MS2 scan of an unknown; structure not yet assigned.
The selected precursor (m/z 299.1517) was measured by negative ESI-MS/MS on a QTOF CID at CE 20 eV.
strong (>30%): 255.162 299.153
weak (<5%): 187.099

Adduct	[M-H]-
Formula	C16H20N4O2
Smiles	CN(C)c1nc(N2CCCC(C(=O)O)C2)nc2ccccc12
Name	1-[4-(dimethylamino)quinazolin-2-yl]piperidine-3-carboxylic acid
